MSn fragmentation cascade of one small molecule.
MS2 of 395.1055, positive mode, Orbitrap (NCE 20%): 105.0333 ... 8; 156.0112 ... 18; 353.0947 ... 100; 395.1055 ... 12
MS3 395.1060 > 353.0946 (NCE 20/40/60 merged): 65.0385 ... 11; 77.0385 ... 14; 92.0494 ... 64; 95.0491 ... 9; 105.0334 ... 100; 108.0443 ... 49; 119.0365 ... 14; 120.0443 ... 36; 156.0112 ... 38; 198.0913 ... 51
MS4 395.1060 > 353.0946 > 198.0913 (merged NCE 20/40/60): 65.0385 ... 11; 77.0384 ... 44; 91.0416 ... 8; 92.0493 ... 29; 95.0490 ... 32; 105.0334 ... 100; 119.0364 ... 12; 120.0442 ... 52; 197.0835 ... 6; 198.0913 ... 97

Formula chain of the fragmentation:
C21H19N2O4S+ -(C2H2O)-> C19H17N2O3S+ -(C6H5NO2S)-> C13H12NO+
Adduct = [M+H]+
Formula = C21H18N2O4S
Smiles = S(=O)(=O)(Nc1ccc(C(=O)c2ccccc2)cc1)c1ccc(NC(C)=O)cc1
